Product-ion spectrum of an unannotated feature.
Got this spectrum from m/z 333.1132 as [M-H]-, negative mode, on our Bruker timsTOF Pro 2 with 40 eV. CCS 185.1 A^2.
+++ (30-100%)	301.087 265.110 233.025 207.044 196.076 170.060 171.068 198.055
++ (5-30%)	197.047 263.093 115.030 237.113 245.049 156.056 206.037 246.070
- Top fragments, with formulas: 301.087 C15H14ClN4O-; 265.110 C15H13N4O-; 233.025 C10H6ClN4O-; 207.044 C9H8ClN4-; 196.076 C13H10NO-
- Identify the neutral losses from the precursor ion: CH4O (methanol) to 301.087
- What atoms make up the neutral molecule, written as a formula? C16H19ClN4O2
- Compute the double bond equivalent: 9
- What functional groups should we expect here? amide; methoxy; benzene ring; aryl chloride
- Enter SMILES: COCCC1(C(=O)Nc2ccc(-c3n[nH]c(C)n3)c(Cl)c2)CC1
